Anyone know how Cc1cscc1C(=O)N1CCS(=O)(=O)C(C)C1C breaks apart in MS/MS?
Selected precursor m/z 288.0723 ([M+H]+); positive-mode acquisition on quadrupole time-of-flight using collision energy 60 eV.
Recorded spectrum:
125.0062 100 C6H5OS+
97.0109 80 C5H5S+
68.9795 9 C3HS+
127.0028 5
99.0075 3
CCS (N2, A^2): 161.9
